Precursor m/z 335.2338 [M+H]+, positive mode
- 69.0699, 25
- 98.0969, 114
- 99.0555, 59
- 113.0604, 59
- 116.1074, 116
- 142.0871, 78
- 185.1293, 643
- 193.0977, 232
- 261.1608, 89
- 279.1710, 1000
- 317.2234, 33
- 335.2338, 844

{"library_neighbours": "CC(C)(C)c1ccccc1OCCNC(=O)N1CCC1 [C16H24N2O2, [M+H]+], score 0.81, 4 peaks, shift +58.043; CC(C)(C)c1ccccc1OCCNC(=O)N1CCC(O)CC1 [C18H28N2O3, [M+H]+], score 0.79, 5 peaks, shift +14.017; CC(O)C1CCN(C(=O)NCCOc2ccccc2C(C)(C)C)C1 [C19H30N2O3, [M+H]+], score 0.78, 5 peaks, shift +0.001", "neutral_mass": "334.2256", "formula": "C19H30N2O3", "precursor_ion": "C19H31N2O3+", "groups": "alcohol, urea, benzene ring", "smiles": "N(CCOc1ccccc1C(C)(C)C)C(=O)N1CC(C(C)(C)O)C1", "instrument": "Bruker timsTOF Pro 2", "collision_energy": "20 eV", "ccs": "189.9"}
